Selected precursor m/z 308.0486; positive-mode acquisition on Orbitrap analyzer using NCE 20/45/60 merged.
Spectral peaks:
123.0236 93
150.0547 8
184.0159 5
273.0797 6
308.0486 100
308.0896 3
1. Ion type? [M+H]+
2. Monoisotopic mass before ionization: 307.0411
3. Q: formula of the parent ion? C15H12ClFNO3+
4. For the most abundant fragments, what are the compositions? 273.0797 C15H12FNO3+, 184.0159 C8H7ClNO2+, 150.0547 C8H8NO2+, 123.0236 C7H4FO+
5. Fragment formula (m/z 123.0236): C7H4FO+
6. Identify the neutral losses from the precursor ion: Cl (a chlorine radical) to 273.0797
7. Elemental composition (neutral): C15H11ClFNO3
8. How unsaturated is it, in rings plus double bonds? 10
9. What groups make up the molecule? amide, benzene ring, aryl fluoride, aryl chloride
10. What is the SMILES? O=C(Nc1cc2c(cc1Cl)OCCO2)c1ccccc1F
11. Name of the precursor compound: N-(7-chloro-2,3-dihydro-1,4-benzodioxin-6-yl)-2-fluorobenzamide
